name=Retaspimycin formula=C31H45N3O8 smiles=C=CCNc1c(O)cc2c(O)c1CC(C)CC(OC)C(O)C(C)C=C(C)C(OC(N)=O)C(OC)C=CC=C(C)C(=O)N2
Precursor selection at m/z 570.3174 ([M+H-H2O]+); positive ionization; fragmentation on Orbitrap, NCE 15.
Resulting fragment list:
260.128:135 436.238:239 445.249:235 459.267:104[C29H35N2O3+] 468.262:355 477.276:893[C29H37N2O4+] 486.274:999 509.303:692[C30H41N2O5+] 570.320:102[C31H44N3O7+]
